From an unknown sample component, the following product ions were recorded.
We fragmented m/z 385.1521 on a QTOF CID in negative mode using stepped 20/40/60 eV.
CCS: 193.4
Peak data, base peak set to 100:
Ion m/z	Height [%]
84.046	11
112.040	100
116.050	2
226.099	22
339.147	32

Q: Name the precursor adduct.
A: [M+HCOO]-
Q: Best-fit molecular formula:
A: C18H20N4O3
Q: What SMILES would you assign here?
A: CNC(=O)C1CC(=O)N(C2CN(C(=O)Cc3cccc(C#N)c3)C2)C1
Q: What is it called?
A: 1-{1-[2-(3-cyanophenyl)acetyl]azetidin-3-yl}-N-methyl-5-oxopyrrolidine-3-carboxamide
